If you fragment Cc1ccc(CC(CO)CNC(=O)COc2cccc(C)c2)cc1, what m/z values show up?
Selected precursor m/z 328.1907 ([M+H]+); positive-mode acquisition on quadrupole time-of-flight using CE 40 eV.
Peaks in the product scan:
* [79.055,47] C6H7+
* [91.055,377] C7H7+
* [93.071,101] C7H9+
* [103.054,85] C8H7+
* [105.070,999] C8H9+
* [117.070,147] C9H9+
* [121.065,407] C8H9O+
* [129.070,203] C10H9+
* [130.078,333] C10H10+
* [131.086,42] C10H11+
* [143.085,120] C11H11+
* [145.101,977] C11H13+
